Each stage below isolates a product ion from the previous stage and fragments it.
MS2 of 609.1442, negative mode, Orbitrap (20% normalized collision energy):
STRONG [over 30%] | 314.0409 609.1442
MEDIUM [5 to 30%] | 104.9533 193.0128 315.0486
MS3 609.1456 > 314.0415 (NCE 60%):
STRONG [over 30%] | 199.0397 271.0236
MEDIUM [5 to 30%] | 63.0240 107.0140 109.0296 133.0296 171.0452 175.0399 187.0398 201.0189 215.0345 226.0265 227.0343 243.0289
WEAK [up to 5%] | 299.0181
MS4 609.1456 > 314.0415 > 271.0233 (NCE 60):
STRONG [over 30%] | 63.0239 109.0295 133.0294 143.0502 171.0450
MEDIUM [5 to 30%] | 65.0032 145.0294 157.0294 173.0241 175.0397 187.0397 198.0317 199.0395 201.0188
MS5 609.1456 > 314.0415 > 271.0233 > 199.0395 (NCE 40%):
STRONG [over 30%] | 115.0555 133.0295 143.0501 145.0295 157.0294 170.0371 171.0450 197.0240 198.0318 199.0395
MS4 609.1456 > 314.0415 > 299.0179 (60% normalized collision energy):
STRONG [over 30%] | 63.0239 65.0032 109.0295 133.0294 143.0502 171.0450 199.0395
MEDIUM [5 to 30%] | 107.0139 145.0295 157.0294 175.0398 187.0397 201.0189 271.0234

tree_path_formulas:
C27H29O16- -(C11H19O9)-> C16H10O7- -(C2H3O)-> C14H7O6-
C27H29O16- -(C11H19O9)-> C16H10O7- -(CH3)-> C15H7O7-
1. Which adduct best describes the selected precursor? [M-H]-
2. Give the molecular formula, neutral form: C27H30O16
3. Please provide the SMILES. COc1cc(O)c2c(=O)c(OC3OC(CO)C(O)C(O)C3OC3OCC(O)C(O)C3O)c(-c3ccc(O)c(O)c3)oc2c1
